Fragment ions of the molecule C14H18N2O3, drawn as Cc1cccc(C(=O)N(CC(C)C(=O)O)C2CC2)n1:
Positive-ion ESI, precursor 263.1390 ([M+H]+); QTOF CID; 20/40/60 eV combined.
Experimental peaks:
65.0390 (10), 70.0655 (7), 92.0498 (100), 98.0969 (4), 120.0447 (18), 126.0917 (18), 138.0555 (5), 159.0921 (16), 189.1026 (4), 245.1289 (2), 263.1397 (19)
Ion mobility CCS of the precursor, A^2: 155.9
